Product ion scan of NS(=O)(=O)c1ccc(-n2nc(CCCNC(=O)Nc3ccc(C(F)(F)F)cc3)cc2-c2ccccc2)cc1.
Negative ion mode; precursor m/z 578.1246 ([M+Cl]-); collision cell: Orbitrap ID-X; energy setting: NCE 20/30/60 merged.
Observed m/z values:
#mass,Height
381.1013,1.000
542.1457,0.854
160.0378,0.715
502.1333,0.274
578.1222,0.077
117.0456,0.064
116.0378,0.052
317.1408,0.039
233.0960,0.038
381.0432,0.022
